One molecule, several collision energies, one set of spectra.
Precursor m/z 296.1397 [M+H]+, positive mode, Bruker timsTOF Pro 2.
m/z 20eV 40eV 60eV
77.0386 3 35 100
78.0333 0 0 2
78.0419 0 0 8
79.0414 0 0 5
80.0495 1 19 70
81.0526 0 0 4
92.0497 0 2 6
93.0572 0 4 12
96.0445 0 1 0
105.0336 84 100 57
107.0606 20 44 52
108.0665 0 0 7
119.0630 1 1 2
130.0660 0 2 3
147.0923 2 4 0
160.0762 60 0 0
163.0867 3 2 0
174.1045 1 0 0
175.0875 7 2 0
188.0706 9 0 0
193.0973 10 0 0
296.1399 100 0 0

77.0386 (C6H5+) becomes the base peak at high energy, while 296.1399 (C17H18N3O2+) holds that role at low energy.
{"fragments": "160.0762 C10H10NO+; 107.0606 C6H7N2+; 105.0336 C7H5O+; 93.0572 C6H7N+; 80.0495 C5H6N+; 77.0386 C6H5+", "formula": "C17H17N3O2", "smiles": "O=C(NCc1ccncc1)C1CCN1C(=O)c1ccccc1", "name": "1-benzoyl-N-[(pyridin-4-yl)methyl]azetidine-2-carboxamide"}
